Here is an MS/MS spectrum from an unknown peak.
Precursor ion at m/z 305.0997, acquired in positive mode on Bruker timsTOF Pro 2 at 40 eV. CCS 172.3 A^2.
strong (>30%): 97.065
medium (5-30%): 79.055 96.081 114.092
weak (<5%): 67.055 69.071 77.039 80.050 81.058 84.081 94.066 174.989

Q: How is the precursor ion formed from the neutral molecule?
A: [M+H]+
Q: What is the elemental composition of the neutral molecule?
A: C12H20N2O3S2
Q: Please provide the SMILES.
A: Cc1cc(S(=O)(=O)NC2(CN)CCOCC2)sc1C
